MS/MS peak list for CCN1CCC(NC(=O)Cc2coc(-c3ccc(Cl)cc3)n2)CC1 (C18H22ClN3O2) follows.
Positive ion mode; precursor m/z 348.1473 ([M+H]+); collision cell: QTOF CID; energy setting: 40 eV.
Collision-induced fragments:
84.0812: 11.7 C5H10N+;
110.0970: 5.2 C7H12N+;
112.1127: 100.0 C7H14N+;
137.0160: 10.1;
155.1191: 8.7 C8H15N2O+;
192.0221: 6.2 C10H7ClNO+;
219.0326: 16.6 C11H8ClN2O+;
220.0173: 55.4 C11H7ClNO2+
CCS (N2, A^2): 187.6
